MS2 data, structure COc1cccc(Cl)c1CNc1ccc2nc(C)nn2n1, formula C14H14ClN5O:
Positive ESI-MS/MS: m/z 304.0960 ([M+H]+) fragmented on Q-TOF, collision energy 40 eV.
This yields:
125.0164:100[C7H6Cl+] 135.0670:99[C6H7N4+] 155.0265:31[C8H8ClO+] 149.0703:29 127.0318:23[C7H8Cl+] 155.0137:17 304.0958:14[C14H15ClN5O+] 203.0379:12 91.0551:11[C7H7+] 89.0390:7[C7H5+] 170.0367:5[C8H9ClNO+] 254.1032:5[C13H12N5O+]
